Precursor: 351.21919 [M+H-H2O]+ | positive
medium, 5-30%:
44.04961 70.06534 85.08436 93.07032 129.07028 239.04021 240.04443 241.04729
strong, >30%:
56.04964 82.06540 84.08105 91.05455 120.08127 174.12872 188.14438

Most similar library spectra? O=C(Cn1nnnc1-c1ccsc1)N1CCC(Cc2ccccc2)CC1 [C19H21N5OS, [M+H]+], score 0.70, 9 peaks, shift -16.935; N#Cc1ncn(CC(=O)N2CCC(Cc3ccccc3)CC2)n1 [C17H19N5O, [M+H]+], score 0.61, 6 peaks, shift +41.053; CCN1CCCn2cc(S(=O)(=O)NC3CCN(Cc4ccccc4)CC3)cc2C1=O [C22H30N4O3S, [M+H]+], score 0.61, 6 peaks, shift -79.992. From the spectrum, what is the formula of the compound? C21H28N4O2. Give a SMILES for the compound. O=C(Cn1cc(CC2(O)CCC2)nn1)N1CCC(Cc2ccccc2)CC1. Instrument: Orbitrap ID-X. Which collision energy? NCE 45%.
